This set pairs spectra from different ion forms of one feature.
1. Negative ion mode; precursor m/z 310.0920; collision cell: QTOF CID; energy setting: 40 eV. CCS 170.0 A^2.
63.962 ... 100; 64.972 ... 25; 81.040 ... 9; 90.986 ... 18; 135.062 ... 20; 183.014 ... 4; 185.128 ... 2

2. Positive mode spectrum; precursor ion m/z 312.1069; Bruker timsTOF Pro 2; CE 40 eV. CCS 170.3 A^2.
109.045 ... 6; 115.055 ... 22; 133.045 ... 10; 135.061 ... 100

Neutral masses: 311.0993 from 310.0920 as [M-H]-; 311.0996 from 312.1069 as [M+H]+.
Formula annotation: C15H18FNO3S. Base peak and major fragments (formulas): from the [M-H]- precursor, 183.014 C8H7O3S-, 135.062 C9H8F-, 90.986 C2H3O2S-, 64.972 HO2S-, 63.962 O2S-. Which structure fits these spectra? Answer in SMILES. O=C(NCC1CCS(=O)(=O)C1)C1(c2ccc(F)cc2)CC1.
